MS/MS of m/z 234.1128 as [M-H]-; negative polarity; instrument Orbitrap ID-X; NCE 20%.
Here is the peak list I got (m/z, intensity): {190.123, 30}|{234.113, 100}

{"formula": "C13H17NO3", "smiles": "CC(C)C1CCc2[nH]c(=O)c(C(=O)O)cc2C1"}
